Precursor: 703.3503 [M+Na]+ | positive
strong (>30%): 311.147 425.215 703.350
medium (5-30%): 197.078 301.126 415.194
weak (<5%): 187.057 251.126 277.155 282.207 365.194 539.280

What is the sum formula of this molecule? C32H56O15
Note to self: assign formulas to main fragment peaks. 425.215 C20H34NaO8+, 415.194 C18H32NaO9+, 311.147 C14H24NaO6+, 301.126 C12H22NaO7+, 197.078 C8H14NaO4+
What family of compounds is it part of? Peptidomimetics / Depsipeptides
In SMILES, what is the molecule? CCC(C)C(OC(C)=O)C(=O)OC(C(=O)OC(C(=O)OC(C(=O)OCC(O)C(O)C(O)C(O)CO)C(C)CC)C(C)CC)C(C)CC
Which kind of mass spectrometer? Orbitrap ID-X
Which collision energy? merged NCE 20/45/60
